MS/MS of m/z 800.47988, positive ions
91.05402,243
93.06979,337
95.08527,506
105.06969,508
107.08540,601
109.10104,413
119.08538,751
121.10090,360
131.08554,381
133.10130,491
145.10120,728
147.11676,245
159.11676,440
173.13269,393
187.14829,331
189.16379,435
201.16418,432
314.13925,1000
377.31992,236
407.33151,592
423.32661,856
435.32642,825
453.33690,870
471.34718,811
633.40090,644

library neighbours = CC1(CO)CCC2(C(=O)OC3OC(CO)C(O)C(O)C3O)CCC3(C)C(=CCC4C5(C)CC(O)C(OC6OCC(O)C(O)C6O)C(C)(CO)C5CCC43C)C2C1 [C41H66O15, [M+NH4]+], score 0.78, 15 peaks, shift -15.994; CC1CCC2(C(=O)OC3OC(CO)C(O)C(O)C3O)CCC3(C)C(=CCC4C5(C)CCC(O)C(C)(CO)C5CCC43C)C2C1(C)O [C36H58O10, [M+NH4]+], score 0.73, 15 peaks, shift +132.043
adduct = [M+NH4]+
formula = C41H66O14
class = Prenol lipids / Terpene glycosides
np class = Terpenoids > Triterpenoids
smiles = CC1(C)CCC2(C(=O)OC3OC(CO)C(O)C(O)C3O)CCC3(C)C(=CCC4C5(C)CC(O)C(OC6OCC(O)C(O)C6O)C(C)(CO)C5CCC43C)C2C1
name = 3-Ara-28-Glc-Bayogenin
main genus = Medicago
instrument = Orbitrap ID-X
collision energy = merged NCE 15/20/60
